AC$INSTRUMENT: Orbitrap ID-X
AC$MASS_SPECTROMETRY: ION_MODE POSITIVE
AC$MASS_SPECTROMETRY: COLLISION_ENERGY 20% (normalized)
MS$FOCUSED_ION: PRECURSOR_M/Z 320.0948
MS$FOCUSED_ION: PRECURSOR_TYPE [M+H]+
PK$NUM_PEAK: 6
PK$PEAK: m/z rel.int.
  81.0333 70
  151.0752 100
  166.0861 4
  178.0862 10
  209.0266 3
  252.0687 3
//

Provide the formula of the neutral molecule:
C16H17NO4S
Any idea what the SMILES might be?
C1(c2cc(OC)ccc2OC)SCC(=O)N1Cc1ccco1
